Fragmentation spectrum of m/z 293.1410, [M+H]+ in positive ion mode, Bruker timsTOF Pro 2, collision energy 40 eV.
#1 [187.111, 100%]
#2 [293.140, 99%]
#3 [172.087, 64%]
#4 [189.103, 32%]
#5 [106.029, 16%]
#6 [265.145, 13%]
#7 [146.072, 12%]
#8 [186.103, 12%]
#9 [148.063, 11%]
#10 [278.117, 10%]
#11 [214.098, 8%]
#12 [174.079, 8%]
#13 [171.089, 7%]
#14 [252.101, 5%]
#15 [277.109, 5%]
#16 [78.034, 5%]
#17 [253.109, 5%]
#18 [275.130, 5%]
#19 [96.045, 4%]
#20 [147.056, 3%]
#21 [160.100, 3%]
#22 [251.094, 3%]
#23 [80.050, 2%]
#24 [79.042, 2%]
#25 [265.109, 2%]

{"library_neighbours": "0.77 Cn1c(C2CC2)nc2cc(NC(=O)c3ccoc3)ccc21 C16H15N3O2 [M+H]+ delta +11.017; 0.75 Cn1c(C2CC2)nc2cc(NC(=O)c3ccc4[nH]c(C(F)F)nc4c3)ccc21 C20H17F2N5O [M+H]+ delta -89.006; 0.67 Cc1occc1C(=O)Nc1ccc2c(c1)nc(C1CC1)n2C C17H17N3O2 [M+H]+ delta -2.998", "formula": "C17H16N4O", "fragments": "278.117 C16H14N4O+; 265.145 C16H17N4+; 252.101 C14H12N4O+; 214.098 C12H12N3O+; 186.103 C11H12N3+; 172.087 C10H10N3+; 146.072 C8H8N3+; 106.029 C6H4NO+", "smiles": "Cn1c(C2CC2)nc2cc(NC(=O)c3ccncc3)ccc21"}
